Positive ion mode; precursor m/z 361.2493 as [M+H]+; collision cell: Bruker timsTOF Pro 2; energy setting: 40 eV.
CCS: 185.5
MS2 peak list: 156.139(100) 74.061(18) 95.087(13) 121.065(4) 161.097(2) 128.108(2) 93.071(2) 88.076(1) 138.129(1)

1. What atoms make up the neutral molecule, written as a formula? C21H32N2O3
2. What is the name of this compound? 6-cyclobutyl-N-{2-[(4-methoxyphenyl)methyl]propyl}-1,4-oxazepane-4-carboxamide
3. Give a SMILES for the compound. COc1ccc(CC(C)CNC(=O)N2CCOCC(C3CCC3)C2)cc1
